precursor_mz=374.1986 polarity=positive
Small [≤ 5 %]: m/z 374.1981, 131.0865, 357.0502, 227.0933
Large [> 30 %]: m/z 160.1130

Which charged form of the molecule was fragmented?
[M+H]+
Predicted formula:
C22H23N5O
Functional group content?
tertiary amine, benzene ring, pyrrolidine, pyrimidine
Chemical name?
4,7-dimethyl-1-[(2-phenylpyrrolidin-1-yl)methyl]-4H,5H-[1,2,4]triazolo[4,3-a]quinazolin-5-one
Q: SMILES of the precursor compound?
Cc1ccc2c(c1)c(=O)n(C)c1nnc(CN3CCCC3c3ccccc3)n21
Which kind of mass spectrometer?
Bruker timsTOF Pro 2
Which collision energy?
20 eV
Collision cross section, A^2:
188.3
